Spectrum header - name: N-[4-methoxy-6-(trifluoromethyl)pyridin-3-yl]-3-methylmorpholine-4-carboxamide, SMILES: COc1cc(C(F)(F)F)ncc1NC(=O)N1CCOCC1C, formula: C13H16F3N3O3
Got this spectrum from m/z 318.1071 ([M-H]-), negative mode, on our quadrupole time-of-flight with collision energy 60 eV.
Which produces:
(149.009, 21)
(155.006, 7) <C6HF2N2O->
(159.017, 3) <C6H2F3N2->
(162.017, 15) <C6H3F3NO->
(175.024, 4)
(175.029, 2)
(176.021, 100) <C6H3F3N2O->
(177.029, 4) <C6H4F3N2O->
(187.012, 9) <C7H2F3N2O->
(188.033, 14)
(189.029, 5) <C7H4F3N2O->
(202.049, 10)
(203.007, 68) <C7H2F3N2O2->
(204.015, 2)
(229.059, 6) <C10H8F3N2O->
Collision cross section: 169.5
